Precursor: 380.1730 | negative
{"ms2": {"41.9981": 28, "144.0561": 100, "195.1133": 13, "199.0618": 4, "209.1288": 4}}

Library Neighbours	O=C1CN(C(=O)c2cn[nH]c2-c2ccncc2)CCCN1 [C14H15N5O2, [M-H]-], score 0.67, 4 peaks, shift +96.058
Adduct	[M-H]-
Neutral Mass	381.1801
Formula	C20H23N5O3
Fragments	209.1288 C11H17N2O2-, 199.0618 C10H7N4O-, 195.1133 C10H15N2O2-, 144.0561 C8H6N3-, 41.9981 CNO-
Rdbe	12
Smiles	CC1CC(C)CC2(C1)NC(=O)N(CC(=O)Nc1ccc3nccnc3c1)C2=O
Instrument	Orbitrap ID-X
Collision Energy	NCE 60
